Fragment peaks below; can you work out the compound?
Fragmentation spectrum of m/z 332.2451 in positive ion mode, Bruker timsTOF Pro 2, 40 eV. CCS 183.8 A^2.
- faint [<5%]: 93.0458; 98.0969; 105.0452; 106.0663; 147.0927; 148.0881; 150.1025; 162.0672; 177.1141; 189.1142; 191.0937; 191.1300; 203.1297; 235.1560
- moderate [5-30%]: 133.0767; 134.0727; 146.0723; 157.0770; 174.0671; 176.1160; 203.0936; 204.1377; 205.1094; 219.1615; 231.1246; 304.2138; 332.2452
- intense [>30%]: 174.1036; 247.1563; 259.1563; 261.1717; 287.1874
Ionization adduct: [M+H]+. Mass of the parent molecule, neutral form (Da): 331.2372. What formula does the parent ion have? C18H30N5O+. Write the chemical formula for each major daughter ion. 304.2138 C16H26N5O+; 287.1874 C16H23N4O+; 261.1717 C14H21N4O+; 259.1563 C14H19N4O+; 247.1563 C13H19N4O+; 203.0936 C10H11N4O+; 174.1036 C10H12N3+; 174.0671 C9H8N3O+. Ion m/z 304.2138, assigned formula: C16H26N5O+. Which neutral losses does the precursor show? C2H4 (ethylene) to 304.2138; C2H7N (dimethylamine or ethylamine) to 287.1874. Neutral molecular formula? C18H29N5O. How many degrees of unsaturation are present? 7. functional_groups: amide, tertiary amine, pyrrolidine, pyrimidine. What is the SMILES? N1(c2nc(C(=O)N3CC(CC)C3)nc(C)c2C)CCC(N(C)C)C1.
